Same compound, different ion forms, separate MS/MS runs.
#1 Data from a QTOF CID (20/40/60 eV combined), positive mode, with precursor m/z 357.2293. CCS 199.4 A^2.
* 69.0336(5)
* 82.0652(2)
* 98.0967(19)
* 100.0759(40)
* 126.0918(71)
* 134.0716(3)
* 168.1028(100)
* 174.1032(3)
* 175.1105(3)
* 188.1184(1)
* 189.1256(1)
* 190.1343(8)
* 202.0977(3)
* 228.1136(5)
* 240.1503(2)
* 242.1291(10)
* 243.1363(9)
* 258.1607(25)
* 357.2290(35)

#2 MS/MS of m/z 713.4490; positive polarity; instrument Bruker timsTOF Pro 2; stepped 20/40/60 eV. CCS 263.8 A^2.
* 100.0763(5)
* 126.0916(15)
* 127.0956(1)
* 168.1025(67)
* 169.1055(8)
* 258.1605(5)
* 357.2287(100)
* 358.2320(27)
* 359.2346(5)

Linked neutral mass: 356.2220 from 357.2293 as [M+H]+; 356.2209 from 713.4490 as [2M+H]+
Formula	C20H28N4O2
Fragments	from the [2M+H]+ precursor, 357.2287 C20H29N4O2+; 258.1605 C15H20N3O+; 168.1025 C9H14NO2+; 126.0916 C7H12NO+; 100.0763 C5H10NO+
Smiles	CC(CC(=O)Nc1ccc2[nH]c(C(C)(C)C)nc2c1)N1CCCCC1=O
Name	N-(2-tert-butyl-1H-1,3-benzodiazol-5-yl)-3-(2-oxopiperidin-1-yl)butanamide
